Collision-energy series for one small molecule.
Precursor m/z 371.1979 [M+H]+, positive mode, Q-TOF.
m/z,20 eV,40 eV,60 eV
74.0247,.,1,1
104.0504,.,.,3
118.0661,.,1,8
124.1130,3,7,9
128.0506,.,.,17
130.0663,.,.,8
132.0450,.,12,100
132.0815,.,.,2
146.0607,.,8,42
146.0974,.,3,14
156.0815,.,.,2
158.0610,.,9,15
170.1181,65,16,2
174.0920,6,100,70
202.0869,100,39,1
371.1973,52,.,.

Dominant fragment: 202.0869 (C12H12NO2+) at low energy, 132.0450 (C8H6NO+) at high energy.
1. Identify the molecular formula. C21H26N2O4
2. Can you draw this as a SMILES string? O=C(CCC1Cc2ccccc2NC1=O)N1C(C(=O)O)CC2CCCCC21
